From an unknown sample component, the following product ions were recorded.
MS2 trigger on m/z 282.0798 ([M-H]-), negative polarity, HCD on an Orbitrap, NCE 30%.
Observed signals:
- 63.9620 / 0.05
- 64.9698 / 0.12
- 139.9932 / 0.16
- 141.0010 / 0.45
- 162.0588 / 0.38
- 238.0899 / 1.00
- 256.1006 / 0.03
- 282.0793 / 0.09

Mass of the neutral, [M-H]- basis: 282.0798 + 1.0073 = 283.0871 Da
11 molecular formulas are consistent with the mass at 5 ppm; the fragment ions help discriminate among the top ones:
C8H18ClN5O2S +0.4 ppm, 53%
C6H12ClF2N9 -0.5 ppm, 18%
C7H18N5O3PS +1.0 ppm, 53%
C13H17NO4S -2.7 ppm, 99%
C11H11F2N5O2 -3.5 ppm, 63%
Under C13H17NO4S, m/z 141.0010 reads as C6H5O2S-; under C11H11F2N5O2 it has no valid formula.
On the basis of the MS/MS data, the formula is C13H17NO4S (-2.7 ppm; 6 rings and double bonds).
MS2 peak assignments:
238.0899 C12H16NO2S-, loss of carbon dioxide (CO2)
162.0588 C6H12NO2S-, loss of C7H4O2
141.0010 C6H5O2S-, loss of C7H11NO2
139.9932 C6H4O2S-, loss of C7H12NO2
64.9698 HO2S-, loss of C13H15NO2
Substructure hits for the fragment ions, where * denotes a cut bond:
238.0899 *c1ccc(S(=O)(=O)N2CCC(C)CC2)cc1
162.0588 *S(=O)(=O)N1CCC(C)CC1
141.0010 *c1ccc(S(*)(=O)=O)cc1
139.9932 *c1ccc(S(*)(=O)=O)cc1
Taken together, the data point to C1(C)CCN(S(=O)(=O)c2ccc(C(=O)O)cc2)CC1 (C13H17NO4S).
